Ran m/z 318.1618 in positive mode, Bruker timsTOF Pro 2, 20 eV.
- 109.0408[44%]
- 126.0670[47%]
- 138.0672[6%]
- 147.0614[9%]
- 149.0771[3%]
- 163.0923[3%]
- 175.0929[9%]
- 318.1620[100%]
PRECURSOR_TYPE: [M+H]+
Formula: C17H20FN3O2
Major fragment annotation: 175.0929 C12H12F+; 147.0614 C10H8F+
What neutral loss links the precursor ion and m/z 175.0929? C5H9N3O2
What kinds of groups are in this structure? amide, benzene ring, pyrazole, aryl fluoride
Structure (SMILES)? c1cc(C2(CNC(=O)c3cc(C)n[nH]3)CCOCC2)ccc1F
